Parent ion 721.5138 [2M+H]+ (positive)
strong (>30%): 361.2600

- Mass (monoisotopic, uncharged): 360.2525
- Which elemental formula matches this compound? C20H32N4O2
- Note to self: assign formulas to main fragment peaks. 361.2600 C20H33N4O2+
- Instrument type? Bruker timsTOF Pro 2
- Energy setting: 40 eV
- CCS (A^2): 290.5
